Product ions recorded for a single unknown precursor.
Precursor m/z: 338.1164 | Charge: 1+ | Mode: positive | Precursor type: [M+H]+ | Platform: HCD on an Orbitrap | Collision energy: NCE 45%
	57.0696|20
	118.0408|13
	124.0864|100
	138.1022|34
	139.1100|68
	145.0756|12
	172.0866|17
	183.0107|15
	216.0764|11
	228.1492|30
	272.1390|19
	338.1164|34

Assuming [M+H]+, what neutral mass results? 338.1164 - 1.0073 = 337.1091 Da.
The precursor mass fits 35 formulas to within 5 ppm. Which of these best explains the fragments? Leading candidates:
C15H19N3O4S -1.5 ppm, 100%
C9H20N7O3PS +1.6 ppm, 91%
C14H17FN5O2P -3.8 ppm, 94%
best_formula=C15H19N3O4S ppm_error=-1.5 rdbe=8
Fragment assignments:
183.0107 C8H7O3S+, loss of C7H13N3O
139.1100 C7H13N3+, loss of C8H7O4S
138.1022 C7H12N3+, loss of C8H8O4S
124.0864 C6H10N3+, loss of C9H10O4S
57.0696 C4H9+, loss of C11H11N3O4S; butyl cation
Proposed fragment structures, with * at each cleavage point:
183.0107 *C(=O)c1cc(S(*)(=O)=O)ccc1C
139.1100 *Nc1cc(C(C)(C)C)[nH]n1
138.1022 *Nc1cc(C(C)(C)C)[nH]n1
57.0696 *C(C)(C)C
Structure: Cc1ccc(S(=O)(=O)Nc2cc(C(C)(C)C)[nH]n2)cc1C(=O)O (C15H19N3O4S).
